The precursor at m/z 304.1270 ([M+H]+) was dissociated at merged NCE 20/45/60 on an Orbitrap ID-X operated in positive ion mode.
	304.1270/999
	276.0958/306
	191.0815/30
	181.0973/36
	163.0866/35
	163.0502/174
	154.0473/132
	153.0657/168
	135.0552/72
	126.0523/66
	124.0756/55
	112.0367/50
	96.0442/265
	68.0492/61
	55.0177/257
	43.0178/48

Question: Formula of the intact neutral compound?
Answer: C13H16F3N3O2
Question: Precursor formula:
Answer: C13H17F3N3O2+
Question: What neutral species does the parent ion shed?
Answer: C2H4 (ethylene) to 276.0958
Question: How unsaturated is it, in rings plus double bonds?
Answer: 6
Question: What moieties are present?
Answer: amide; pyrimidine; trifluoromethyl
Question: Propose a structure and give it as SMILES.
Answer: CN(CC(F)(F)F)C(=O)Cn1cnc(C2CCC2)cc1=O
